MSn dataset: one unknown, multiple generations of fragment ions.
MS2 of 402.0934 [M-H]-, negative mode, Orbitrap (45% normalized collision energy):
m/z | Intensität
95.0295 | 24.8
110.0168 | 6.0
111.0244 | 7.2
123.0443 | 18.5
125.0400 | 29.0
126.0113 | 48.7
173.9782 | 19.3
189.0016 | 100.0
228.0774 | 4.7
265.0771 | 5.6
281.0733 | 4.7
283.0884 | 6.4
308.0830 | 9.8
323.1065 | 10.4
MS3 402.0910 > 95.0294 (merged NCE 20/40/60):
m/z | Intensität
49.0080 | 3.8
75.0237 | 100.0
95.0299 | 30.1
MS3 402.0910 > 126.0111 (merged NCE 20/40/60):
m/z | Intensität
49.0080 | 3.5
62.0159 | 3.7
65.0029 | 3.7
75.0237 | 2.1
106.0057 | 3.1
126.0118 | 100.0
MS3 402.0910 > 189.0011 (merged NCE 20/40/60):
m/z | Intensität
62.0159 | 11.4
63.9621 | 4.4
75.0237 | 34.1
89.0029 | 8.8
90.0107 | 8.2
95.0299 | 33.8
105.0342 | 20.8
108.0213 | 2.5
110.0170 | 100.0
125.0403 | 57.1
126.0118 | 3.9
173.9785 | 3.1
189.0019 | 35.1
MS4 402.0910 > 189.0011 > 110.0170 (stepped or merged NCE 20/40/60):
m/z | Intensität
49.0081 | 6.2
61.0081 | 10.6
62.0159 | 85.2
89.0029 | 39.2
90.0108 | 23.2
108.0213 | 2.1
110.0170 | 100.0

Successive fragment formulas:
C19H17FN3O4S- -(C13H13N3O4S)-> C6H4F-
{"formula": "C19H18FN3O4S", "smiles": "COc1ccc(-c2ccc(C)c(NS(=O)(=O)c3ccc(OC)c(F)c3)c2)nn1"}
